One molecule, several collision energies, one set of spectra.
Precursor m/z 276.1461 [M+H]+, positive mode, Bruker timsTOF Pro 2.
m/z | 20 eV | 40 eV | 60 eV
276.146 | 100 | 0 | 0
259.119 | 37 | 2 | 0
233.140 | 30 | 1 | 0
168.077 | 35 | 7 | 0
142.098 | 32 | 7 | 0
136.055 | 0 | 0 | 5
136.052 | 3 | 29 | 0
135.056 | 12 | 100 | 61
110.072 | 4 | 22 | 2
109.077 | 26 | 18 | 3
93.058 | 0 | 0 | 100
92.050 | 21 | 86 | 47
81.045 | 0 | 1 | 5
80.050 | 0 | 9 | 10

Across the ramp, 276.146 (C13H18N5O2+) is the base peak at the low end and 93.058 (C6H7N+) at the high end.
Fragments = 259.119 C13H15N4O2+, 168.077 C7H10N3O2+, 142.098 C6H12N3O+, 136.052 C6H6N3O+, 135.056 C7H7N2O+, 110.072 C5H8N3+, 109.077 C6H9N2+, 93.058 C6H7N+
Formula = C13H17N5O2
Smiles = COCCn1ccc(NC(=O)NCc2cccnc2)n1
